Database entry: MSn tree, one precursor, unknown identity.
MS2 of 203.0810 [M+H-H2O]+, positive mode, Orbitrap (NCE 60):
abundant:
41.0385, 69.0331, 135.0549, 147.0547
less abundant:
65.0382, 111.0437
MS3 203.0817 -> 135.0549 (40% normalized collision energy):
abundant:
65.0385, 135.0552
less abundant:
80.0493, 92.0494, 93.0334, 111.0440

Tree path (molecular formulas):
C11H11N2O2+ -(C4H4O)-> C7H7N2O+
Proposed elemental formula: C11H12N2O3. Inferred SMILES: O=C(O)CCCNc1nc2ccccc2o1.
